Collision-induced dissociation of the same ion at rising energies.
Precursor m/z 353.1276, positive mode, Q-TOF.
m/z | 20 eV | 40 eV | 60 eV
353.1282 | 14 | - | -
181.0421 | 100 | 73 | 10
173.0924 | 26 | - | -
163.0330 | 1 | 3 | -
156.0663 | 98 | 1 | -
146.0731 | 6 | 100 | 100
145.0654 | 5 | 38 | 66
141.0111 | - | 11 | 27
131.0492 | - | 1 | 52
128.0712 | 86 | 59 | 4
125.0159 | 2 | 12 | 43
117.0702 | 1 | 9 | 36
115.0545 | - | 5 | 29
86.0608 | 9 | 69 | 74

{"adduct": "[M+H]+", "formula": "C17H21ClN2O4", "smiles": "CC(=O)N1CC(O)CC1C(=O)NC1CCCOc2c(Cl)cccc21"}
